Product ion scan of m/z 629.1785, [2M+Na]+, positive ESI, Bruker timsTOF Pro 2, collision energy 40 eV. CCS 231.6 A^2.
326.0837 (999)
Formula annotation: C13H18FNO4S.
